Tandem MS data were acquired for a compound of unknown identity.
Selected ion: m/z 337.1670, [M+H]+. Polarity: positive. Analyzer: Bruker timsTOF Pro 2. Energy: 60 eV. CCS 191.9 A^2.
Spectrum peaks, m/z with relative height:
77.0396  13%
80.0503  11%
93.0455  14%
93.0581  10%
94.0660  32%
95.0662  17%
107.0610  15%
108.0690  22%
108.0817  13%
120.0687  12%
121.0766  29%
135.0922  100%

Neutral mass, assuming [M+H]+: 337.1670 - 1.0073 = 336.1597 Da.
formula_candidates=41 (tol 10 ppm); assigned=C19H20N4O2; error=+3.3 ppm; rdbe=12
Fragment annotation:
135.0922 C8H11N2+, loss of C11H10N2O2
121.0766 C7H9N2+, loss of C12H12N2O2
108.0690 C6H8N2+, loss of C13H13N2O2
107.0610 C6H7N2+, loss of C13H14N2O2
94.0660 C6H8N+, loss of C13H13N3O2
Taken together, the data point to 4-{[1-(2-methyl-4,5,6,7-tetrahydro-2H-indazole-4-carbonyl)azetidin-3-yl]oxy}benzonitrile (C19H20N4O2; O=C(C1CCCc2nn(C)cc21)N1CC(Oc2ccc(C#N)cc2)C1).
